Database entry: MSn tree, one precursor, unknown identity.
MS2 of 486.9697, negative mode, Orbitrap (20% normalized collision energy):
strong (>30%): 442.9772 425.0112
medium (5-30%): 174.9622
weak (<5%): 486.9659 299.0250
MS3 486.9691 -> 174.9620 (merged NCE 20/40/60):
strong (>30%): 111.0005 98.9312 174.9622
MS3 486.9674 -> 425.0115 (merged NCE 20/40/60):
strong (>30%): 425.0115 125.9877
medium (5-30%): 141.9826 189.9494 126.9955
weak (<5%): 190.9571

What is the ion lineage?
C19H14Cl3N2O5S- -(C13H10Cl2N2O3)-> C6H4ClO2S-
{"adduct": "[M-H]-", "formula": "C19H15Cl3N2O5S", "smiles": "Clc1c(N2CCN(S(=O)(=O)c3c(Cl)cccc3Cl)CC2)ccc2oc(C(=O)O)cc12", "name": "Vonafexor"}
